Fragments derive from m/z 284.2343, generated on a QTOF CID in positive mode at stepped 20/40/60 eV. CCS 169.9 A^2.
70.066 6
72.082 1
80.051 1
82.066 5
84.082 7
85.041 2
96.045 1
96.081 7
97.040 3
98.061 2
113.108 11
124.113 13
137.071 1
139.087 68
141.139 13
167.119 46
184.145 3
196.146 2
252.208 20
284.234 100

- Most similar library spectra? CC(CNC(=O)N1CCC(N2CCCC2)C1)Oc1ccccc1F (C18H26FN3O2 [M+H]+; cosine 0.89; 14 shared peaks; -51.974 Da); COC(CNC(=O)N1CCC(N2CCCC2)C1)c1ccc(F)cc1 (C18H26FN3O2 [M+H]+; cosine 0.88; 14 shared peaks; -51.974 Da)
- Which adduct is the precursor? [M+H]+
- What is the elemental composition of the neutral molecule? C15H29N3O2
- Parent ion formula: C15H30N3O2+
- Label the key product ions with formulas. 252.208 C14H26N3O+, 167.119 C9H15N2O+, 141.139 C8H17N2+, 139.087 C7H11N2O+, 124.113 C8H14N+
- Does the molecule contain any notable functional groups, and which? methoxy; tertiary amine; urea; pyrrolidine
- Which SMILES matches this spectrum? C1CC(N2CCCC2)CN1C(=O)NCC(OC)C(C)C
